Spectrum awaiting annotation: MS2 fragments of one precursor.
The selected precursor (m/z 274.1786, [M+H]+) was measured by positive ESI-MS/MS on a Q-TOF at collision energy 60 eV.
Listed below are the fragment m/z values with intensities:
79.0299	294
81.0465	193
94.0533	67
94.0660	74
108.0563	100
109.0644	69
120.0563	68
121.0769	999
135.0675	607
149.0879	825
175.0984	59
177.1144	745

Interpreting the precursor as [M+H]+ gives M = 274.1786 - 1.0073, i.e. 273.1713 Da.
At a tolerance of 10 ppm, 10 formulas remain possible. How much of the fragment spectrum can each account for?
C10H20FN7O 0.0 ppm, 44%
C13H19N7 +4.1 ppm, 75%
C7H21F2N7O2 -4.2 ppm, 8%
C10H23N7S -8.2 ppm, 39%
C12H23N3O4 +9.0 ppm, 7%
C13H19N7 (+4.1 ppm, RDBE 8) gives the best fit to the product ions.
Diagnostic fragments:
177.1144 C9H13N4+, loss of C4H7N3
135.0675 C6H7N4+, loss of C7H13N3
121.0769 C7H9N2+, loss of C6H11N5
120.0563 C6H6N3+, loss of C7H14N4
109.0644 C5H7N3+, loss of C8H13N4
108.0563 C5H6N3+, loss of C8H14N4
94.0533 C5H6N2+, loss of C8H14N5
81.0465 C4H5N2+, loss of C9H15N5
79.0299 C4H3N2+, loss of C9H17N5
Structural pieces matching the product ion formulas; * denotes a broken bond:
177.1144 *CNc1cc(N2CCCC2)ncn1
120.0563 *CCNc1cc(*)ncn1
109.0644 *CCCn1ccnn1
108.0563 *CCCn1ccnn1
The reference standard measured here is 6-(pyrrolidin-1-yl)-N-[3-(1H-1,2,3-triazol-1-yl)propyl]pyrimidin-4-amine, C13H19N7, c1cn(CCCNc2cc(N3CCCC3)ncn2)nn1.
